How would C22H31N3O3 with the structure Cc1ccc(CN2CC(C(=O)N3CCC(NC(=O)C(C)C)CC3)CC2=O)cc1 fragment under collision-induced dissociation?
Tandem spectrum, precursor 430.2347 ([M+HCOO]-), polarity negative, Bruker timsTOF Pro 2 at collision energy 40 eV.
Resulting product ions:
peaks <- data.frame(productMz = c(81.0218, 84.0455, 140.1076, 167.1191, 169.1342, 214.0868, 237.1604, 384.2261),
  RelativeIntensity = c(23, 27, 31, 43, 637, 1000, 368, 95))
